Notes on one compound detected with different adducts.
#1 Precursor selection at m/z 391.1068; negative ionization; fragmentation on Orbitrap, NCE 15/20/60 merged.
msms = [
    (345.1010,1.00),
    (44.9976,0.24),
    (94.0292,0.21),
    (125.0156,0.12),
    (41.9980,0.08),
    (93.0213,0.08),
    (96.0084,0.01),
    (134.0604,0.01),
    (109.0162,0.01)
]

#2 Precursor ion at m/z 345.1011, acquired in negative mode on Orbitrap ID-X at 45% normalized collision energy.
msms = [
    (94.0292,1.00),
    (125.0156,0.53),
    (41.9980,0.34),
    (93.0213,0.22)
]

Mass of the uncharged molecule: 346.1086 from 391.1068 as [M+HCOO]-; 346.1084 from 345.1011 as [M-H]-.
Molecular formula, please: C18H19ClN2O3
Interpreted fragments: from the [M+HCOO]- precursor, 345.1010 C18H18ClN2O3-, 94.0292 C5H4NO-, 41.9980 CNO-
Tentative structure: O=C(NCCc1ccc(Cl)cc1)c1ccnc(OC2CCOC2)c1
